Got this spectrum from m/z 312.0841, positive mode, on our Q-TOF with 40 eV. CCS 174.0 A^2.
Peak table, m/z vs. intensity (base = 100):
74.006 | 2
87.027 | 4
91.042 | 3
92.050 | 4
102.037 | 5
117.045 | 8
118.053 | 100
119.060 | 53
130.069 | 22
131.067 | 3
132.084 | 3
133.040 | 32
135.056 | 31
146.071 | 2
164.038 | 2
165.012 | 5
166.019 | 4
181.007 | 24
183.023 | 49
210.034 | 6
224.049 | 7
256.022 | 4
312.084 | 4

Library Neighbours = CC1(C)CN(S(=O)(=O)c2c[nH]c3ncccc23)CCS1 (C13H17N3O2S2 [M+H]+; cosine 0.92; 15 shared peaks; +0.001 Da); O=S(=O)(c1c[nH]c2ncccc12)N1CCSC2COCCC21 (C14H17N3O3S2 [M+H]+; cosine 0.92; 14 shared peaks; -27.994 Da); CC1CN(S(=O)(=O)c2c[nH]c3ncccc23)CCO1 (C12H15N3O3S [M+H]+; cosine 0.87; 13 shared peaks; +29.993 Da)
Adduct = [M+H]+
Formula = C13H17N3O2S2
Precursor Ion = C13H18N3O2S2+
Groups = sulfonamide, thioether, pyridine
Smiles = CC1SCCN(S(=O)(=O)c2c[nH]c3ncccc23)C1C
